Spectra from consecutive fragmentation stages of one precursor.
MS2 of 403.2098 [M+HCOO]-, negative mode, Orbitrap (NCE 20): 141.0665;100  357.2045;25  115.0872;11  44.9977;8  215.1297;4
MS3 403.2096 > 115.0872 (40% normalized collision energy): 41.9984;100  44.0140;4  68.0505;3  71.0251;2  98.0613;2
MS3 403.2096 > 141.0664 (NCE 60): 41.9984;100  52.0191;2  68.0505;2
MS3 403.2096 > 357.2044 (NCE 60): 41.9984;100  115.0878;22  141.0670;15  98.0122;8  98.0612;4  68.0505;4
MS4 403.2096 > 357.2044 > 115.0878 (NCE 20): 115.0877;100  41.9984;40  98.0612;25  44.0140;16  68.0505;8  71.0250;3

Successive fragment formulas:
C19H27N6O4- -(C14H16N4O3)-> C5H11N2O-
C19H27N6O4- -(C13H18N4O2)-> C6H9N2O2-
C19H27N6O4- -(CH2O2)-> C18H25N6O2- -(C13H14N4O)-> C5H11N2O-
1. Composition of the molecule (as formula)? C18H26N6O2
2. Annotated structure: CCCc1c(NC(=O)NC(CCC)C(N)=O)cnn1-c1cc(C)ccn1
